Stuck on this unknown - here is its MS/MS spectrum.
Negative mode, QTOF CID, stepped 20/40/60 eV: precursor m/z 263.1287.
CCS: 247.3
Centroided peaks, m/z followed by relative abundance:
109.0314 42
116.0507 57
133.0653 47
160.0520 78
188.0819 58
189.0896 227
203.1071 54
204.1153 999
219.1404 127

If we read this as [M-H]-, the neutral should be 263.1287 + 1.0073 = 264.1360 Da.
Entry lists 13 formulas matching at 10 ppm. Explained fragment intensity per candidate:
C15H20O4 -0.7 ppm, 94%
C9H21N4O3P +3.2 ppm, 84%
C8H17FN6O3 +5.1 ppm, 89%
C11H16N6O2 +9.5 ppm, 90%
m/z 219.1404 -> C14H19O2- (from C15H20O4); no match within C11H16N6O2.
Formula C15H20O4 matches the most product ion signal (-0.7 ppm, 6 rings plus double bonds).
Taking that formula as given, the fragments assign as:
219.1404 C14H19O2-, loss of carbon dioxide (CO2)
204.1153 C13H16O2-, loss of C2H3O2
189.0896 C12H13O2-, loss of C3H6O2 (methyl acetate or propionic acid)
188.0819 C12H12O2-, loss of C3H7O2
160.0520 C10H8O2-, loss of C5H11O2
Spectrum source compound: COc1ccc(C2(C(=O)O)CCCCC2)cc1OC, C15H20O4.
